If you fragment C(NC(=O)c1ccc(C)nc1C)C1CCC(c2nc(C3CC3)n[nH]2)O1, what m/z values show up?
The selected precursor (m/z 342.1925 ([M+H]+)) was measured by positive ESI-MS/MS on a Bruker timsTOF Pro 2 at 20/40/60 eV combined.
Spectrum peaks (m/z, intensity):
77.0400:76, 79.0557:81, 106.0662:466, 134.0610:551, 174.1034:48, 192.1143:121, 324.1837:51, 342.1932:1000
